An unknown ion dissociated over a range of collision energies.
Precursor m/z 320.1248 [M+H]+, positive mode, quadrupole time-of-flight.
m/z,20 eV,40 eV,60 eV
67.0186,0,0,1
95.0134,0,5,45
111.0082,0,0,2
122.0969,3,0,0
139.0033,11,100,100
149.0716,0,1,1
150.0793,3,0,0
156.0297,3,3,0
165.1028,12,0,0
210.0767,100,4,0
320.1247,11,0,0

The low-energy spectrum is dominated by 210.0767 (C10H12NO4+), the high-energy spectrum by 139.0033 (C6H3O4+).
{"formula": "C15H17N3O5", "smiles": "CC(C)C(NC(=O)c1ccc(C(=O)O)o1)c1nc(C2CC2)no1"}
